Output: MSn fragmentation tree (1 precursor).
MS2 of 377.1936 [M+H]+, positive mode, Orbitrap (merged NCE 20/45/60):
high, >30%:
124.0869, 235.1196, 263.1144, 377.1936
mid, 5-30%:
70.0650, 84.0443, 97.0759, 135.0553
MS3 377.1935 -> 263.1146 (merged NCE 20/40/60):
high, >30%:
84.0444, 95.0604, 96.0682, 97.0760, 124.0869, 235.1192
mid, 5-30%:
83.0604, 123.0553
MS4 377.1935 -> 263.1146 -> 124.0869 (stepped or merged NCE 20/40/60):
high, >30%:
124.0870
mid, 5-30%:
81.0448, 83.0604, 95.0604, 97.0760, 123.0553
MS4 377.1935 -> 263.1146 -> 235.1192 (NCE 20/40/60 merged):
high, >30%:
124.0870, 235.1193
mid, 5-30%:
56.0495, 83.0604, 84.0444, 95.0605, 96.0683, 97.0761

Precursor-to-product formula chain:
C17H25N6O4+ -(C5H10N2O)-> C12H15N4O3+ -(C6H5NO3)-> C6H10N3+
C17H25N6O4+ -(C5H10N2O)-> C12H15N4O3+ -(CO)-> C11H15N4O2+
FORMULA: C17H24N6O4
NAME: L-Prolinamide,5-oxo-L-prolyl-3-methyl-L-histidyl-
SMILES: C1(=O)CCC(C(=O)NC(Cc2cncn2C)C(=O)N2CCCC2C(N)=O)N1
